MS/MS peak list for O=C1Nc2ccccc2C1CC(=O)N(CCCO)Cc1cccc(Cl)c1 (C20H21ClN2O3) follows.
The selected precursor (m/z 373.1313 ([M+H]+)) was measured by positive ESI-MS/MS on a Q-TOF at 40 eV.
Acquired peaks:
strong (>30%): 125.016 [C7H6Cl+] 146.061 [C9H8NO+]
medium (5-30%): 128.051 [C9H6N+] 200.085 [C10H15ClNO+] 270.069 [C16H13ClNO+]
weak (<5%): 230.106 182.074 [C10H13ClN+] 132.046 [C8H6NO+] 145.053 173.048 231.113 [C13H15N2O2+]
